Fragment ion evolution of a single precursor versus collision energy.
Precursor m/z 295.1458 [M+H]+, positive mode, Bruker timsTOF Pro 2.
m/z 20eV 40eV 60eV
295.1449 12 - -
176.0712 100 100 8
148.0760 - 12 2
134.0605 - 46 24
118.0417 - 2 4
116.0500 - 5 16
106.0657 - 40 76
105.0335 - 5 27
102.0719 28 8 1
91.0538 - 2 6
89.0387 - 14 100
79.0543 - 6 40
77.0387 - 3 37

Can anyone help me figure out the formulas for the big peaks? 148.0760 C9H10NO+; 134.0605 C8H8NO+; 116.0500 C8H6N+; 106.0657 C7H8N+; 105.0335 C7H5O+; 102.0719 C5H9FN+; 89.0387 C7H5+; 79.0543 C6H7+
Write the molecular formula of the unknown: C15H19FN2O3
Report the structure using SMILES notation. CC(=O)NCc1ccc(C(=O)N2CC(F)CC2CO)cc1
